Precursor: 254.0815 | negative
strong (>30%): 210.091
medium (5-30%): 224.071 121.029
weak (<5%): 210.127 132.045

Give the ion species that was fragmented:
[M-H]-
Formulas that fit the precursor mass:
C10H14ClN5O (+0.3 ppm), C15H13NO3 (-3.0 ppm), C7H15ClFN5O2 (-4.1 ppm); 11 CHNOPSFCl formulas within 5 ppm
Predicted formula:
C15H13NO3
Key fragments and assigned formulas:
210.091 C14H12NO-
Annotated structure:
C(=O)(NC(C(=O)O)c1ccccc1)c1ccccc1
Which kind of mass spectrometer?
Orbitrap ID-X
Which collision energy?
stepped or merged NCE 15/20/60
